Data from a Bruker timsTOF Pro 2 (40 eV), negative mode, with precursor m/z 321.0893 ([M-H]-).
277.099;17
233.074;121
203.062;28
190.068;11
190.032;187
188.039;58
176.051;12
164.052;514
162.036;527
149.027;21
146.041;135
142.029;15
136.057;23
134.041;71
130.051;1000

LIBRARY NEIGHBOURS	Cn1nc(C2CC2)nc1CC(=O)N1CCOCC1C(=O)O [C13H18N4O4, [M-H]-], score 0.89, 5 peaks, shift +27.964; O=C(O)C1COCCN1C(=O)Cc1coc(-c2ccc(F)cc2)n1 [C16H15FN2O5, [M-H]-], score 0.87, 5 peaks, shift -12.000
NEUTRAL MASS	322.0965
CANDIDATE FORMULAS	C15H15FN2O5 (+0.2 ppm), C8H13ClF2N10 (-4.8 ppm), C13H15ClN6O2 (+6.4 ppm), C14H16FN4O2P (-9.0 ppm); 70 CHNOPSFCl formulas within 10 ppm
FORMULA	C15H15FN2O5
FRAGMENTS	164.052 C9H7FNO-; 162.036 C9H5FNO-; 130.051 C5H8NO3-
SMILES	O=C1CC(C(=O)N2CCOC(C(=O)O)C2)c2ccc(F)cc2N1
